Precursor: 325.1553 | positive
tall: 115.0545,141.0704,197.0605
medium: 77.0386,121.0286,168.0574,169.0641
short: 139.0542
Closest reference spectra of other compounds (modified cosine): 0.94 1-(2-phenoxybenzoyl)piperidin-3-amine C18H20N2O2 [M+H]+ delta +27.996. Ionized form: [M+H]+. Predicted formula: C19H20N2O3. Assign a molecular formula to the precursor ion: C19H21N2O3+. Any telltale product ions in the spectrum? 77.0386 = phenyl. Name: 2-[1-(2-phenoxybenzoyl)pyrrolidin-3-yl]acetamide. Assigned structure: NC(=O)CC1CCN(C(=O)c2ccccc2Oc2ccccc2)C1. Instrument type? Bruker timsTOF Pro 2. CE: 60 eV. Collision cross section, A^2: 176.2.
